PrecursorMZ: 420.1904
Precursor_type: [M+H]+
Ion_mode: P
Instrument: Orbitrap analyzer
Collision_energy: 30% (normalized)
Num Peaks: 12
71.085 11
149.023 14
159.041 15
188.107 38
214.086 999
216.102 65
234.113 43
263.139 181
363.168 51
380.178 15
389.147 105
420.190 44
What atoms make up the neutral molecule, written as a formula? C22H24F3N3O2. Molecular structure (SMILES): CNC(=O)N1CCCC(c2cccc(C(=O)NCc3ccc(C(F)(F)F)cc3)c2)C1. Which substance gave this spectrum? N-METHYL-3-[3-({[4-(TRIFLUOROMETHYL)PHENYL]METHYL}CARBAMOYL)PHENYL]PIPERIDINE-1-CARBOXAMIDE.
